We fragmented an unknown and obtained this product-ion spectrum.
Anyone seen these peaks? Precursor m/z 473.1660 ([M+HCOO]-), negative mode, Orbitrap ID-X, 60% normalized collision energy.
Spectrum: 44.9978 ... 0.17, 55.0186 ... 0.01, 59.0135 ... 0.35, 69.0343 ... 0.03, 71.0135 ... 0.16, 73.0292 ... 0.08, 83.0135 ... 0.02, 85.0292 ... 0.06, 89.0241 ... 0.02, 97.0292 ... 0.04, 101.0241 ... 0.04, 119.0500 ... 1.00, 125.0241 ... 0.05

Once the [M+HCOO]- adduct is accounted for, M = 473.1660 - 44.9982 = 428.1678 Da.
Entry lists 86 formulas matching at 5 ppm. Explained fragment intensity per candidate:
C26H30Cl2O +1.0 ppm, 100%
C20H28O10 -1.1 ppm, 100%
C17H20N10O4 +2.1 ppm, 100%
Fragment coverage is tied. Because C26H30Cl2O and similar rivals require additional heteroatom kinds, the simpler C20H28O10 is chosen (-1.1 ppm; RDBE 7).
Given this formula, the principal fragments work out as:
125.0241 C6H5O3-, loss of C15H24O9
119.0500 C8H7O-, loss of C13H22O11
101.0241 C4H5O3-, loss of C17H24O9
97.0292 C5H5O2-, loss of C16H24O10
85.0292 C4H5O2-, loss of C17H24O10
73.0292 C3H5O2-, loss of C18H24O10
71.0135 C3H3O2-, loss of C18H26O10
59.0135 C2H3O2-, loss of C19H26O10; acetate or sugar cross-ring ion
44.9978 CHO2-, loss of C20H28O10
Assign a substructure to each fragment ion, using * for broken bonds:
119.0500 *Oc1ccc(C=C)cc1
101.0241 *OC(C)C(O)C(*)O
85.0292 *C(C)C(O)C(*)O
73.0292 *OC(C)C(*)O
Pretty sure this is C=Cc1ccc(OC2OC(COC3OC(C)C(O)C(O)C3O)C(O)C(O)C2O)cc1 - formula checks out as C20H28O10.
Chemical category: Carbohydrates and carbohydrate conjugates
